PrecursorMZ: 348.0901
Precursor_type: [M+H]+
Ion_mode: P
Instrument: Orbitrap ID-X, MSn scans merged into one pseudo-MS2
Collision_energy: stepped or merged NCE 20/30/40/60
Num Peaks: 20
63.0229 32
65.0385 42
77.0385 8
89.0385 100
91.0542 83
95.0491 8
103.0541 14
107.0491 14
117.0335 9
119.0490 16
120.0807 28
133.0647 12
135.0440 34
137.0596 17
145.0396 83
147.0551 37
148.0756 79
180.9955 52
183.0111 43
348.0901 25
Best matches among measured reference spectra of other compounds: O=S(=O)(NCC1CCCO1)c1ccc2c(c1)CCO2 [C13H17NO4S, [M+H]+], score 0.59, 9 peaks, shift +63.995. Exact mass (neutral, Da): 347.0827. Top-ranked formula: C17H17NO5S. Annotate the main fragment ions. 148.0756 C9H10NO+; 91.0542 C7H7+; 89.0385 C7H5+. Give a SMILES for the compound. O=C(O)c1cccc(CCNS(=O)(=O)c2ccc3c(c2)CCO3)c1.
